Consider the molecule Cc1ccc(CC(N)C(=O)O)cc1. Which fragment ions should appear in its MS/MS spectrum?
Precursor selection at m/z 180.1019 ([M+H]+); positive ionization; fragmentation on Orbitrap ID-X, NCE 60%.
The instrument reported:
m/z 91.0540 ... 100 [C7H7+]; 115.0540 ... 93 [C9H7+]; 119.0728 ... 75 [C8H9N+]; 117.0697 ... 57 [C9H9+]; 118.0650 ... 36 [C8H8N+]; 105.0697 ... 33 [C8H9+]; 93.0697 ... 29 [C7H9+]; 95.0490 ... 19.
